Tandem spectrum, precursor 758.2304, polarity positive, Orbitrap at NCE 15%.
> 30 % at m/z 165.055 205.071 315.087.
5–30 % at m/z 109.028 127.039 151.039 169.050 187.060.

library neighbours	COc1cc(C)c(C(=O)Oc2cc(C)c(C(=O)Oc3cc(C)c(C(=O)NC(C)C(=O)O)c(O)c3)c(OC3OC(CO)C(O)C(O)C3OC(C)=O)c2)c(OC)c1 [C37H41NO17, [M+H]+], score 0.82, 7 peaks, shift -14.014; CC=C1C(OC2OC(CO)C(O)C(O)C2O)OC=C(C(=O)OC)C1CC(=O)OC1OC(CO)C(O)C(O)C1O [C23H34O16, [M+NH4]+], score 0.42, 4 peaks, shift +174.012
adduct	[M+H]+
neutral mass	757.2218
formula	C36H39NO17
fragments	315.087 C17H15O6+, 205.071 C8H13O6+, 187.060 C8H11O5+, 165.055 C9H9O3+, 109.028 C6H5O2+
class	Hydrolyzable tannins
smiles	COc1cc(C)c(C(=O)Oc2cc(C)c(C(=O)Oc3cc(C)c(C(=O)NC(C)C(=O)O)c(O)c3)c(OC3OC(CO)C(O)C(O)C3OC(C)=O)c2)c(O)c1
name	Amidepsine I
